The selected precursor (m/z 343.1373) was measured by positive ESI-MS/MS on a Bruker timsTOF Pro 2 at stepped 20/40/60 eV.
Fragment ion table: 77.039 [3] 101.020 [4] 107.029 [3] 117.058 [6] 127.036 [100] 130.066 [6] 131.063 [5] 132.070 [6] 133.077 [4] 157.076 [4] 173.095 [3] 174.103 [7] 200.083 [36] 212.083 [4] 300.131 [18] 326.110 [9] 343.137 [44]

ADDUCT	[M+H]+
FORMULA	C18H16F2N4O
SMILES	Cc1cc(NC(=O)NCc2ccc(F)cc2F)nn1-c1ccccc1
